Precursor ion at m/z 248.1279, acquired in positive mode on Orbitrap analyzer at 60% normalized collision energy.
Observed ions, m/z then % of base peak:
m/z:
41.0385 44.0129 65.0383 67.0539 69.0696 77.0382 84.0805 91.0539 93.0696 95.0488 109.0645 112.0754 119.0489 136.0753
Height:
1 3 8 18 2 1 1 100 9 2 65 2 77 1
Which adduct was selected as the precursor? [M+H]+
What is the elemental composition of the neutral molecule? C14H17NO3
Functional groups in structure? carboxylic acid; amide; benzene ring
Elucidated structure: c1ccc(C)cc1C(=O)NC1CCC(C(=O)O)C1
